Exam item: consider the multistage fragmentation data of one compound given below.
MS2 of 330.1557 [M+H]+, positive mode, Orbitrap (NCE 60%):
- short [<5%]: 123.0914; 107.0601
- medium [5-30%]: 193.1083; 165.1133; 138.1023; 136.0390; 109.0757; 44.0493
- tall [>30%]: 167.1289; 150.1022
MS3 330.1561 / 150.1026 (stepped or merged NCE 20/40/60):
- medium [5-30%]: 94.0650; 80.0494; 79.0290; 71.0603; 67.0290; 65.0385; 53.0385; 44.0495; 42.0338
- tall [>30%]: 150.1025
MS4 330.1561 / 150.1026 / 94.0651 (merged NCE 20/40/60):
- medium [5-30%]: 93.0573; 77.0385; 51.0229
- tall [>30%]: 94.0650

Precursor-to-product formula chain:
C16H20N5O3+, minus C8H8N2O3 gives C8H12N3+, minus C2H4N2 gives C6H8N+
Q: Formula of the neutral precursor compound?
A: C16H19N5O3
Q: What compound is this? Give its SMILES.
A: Cc1cc(CNC(=O)Nc2ccc3c(c2)OCO3)nc(N(C)C)n1
